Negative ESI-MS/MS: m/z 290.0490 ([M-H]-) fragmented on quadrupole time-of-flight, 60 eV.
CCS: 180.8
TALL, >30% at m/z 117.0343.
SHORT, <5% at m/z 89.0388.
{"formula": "C14H13NO4S", "fragments": "117.0343 C8H5O-", "smiles": "O=C(NC1(C(=O)O)CCSC1)c1cc2ccccc2o1"}
